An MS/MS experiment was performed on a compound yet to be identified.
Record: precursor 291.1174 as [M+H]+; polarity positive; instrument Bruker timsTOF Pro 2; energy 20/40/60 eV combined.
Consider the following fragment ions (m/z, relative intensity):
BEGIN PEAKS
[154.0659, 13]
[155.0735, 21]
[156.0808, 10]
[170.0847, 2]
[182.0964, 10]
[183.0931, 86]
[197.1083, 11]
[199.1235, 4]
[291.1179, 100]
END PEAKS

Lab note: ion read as [M+H]+, so M = 291.1174 - 1.0073 = 290.1101 Da.
Mass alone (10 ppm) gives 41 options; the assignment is C15H18N2O2S, error +4.2 ppm, RDBE 8.
Here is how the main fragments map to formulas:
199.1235 C13H15N2+, loss of C2H4O2S
197.1083 C13H13N2+, loss of C2H6O2S
183.0931 C12H11N2+, loss of C3H8O2S
182.0964 C13H12N+, loss of C2H7NO2S
156.0808 C11H10N+, loss of C4H9NO2S
155.0735 C11H9N+, loss of C4H10NO2S
154.0659 C11H8N+, loss of C4H11NO2S
Substructure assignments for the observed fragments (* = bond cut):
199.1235 *NC(C)c1ccc(-c2cccnc2)cc1
197.1083 *NC(C)c1ccc(-c2cccnc2)cc1
183.0931 *NC(*)c1ccc(-c2cccnc2)cc1
182.0964 *C(C)c1ccc(-c2cccnc2)cc1
Correct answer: CCS(=O)(=O)NC(C)c1ccc(-c2cccnc2)cc1 with formula C15H18N2O2S
